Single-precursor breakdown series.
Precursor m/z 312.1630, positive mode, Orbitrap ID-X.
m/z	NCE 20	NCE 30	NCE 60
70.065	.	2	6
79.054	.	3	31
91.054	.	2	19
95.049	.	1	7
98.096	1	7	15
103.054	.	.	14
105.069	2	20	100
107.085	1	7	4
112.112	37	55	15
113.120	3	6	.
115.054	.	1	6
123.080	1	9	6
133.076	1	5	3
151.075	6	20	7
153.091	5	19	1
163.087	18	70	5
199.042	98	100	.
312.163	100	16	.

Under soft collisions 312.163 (C16H26NO3S+) leads; under hard collisions 105.069 (C8H9+) leads.
Precursor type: [M+H]+. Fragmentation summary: 199.042 C9H11O3S+, 112.112 C7H14N+, 105.069 C8H9+, 103.054 C8H7+, 98.096 C6H12N+, 91.054 C7H7+, 79.054 C6H7+. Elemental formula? C16H25NO3S. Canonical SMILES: COc1c(C)cc(S(=O)(=O)N2CC(C)CC(C)C2)cc1C. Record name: 1-[(4-methoxy-3,5-dimethylphenyl)sulfonyl]-3,5-dimethylpiperidine.
